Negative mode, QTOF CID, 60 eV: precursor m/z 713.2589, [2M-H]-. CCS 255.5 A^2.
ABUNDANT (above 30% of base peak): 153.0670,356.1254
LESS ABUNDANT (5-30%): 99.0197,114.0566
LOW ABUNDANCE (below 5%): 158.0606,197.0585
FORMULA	C18H19N3O5
SMILES	O=C(O)C1CCN(C(=O)Cn2c(=O)ccn(Cc3ccccc3)c2=O)C1
